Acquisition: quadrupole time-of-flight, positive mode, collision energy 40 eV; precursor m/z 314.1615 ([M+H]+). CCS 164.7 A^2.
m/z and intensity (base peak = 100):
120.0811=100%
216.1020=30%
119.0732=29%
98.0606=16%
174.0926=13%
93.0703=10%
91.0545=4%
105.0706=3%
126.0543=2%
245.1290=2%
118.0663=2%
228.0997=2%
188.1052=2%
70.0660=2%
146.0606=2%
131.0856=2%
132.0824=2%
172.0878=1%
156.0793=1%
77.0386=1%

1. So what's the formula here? C16H19N5O2
2. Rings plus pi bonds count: 10
3. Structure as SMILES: O=C1CCC(C(=O)NCc2ccc(Cn3cncn3)cc2)CN1
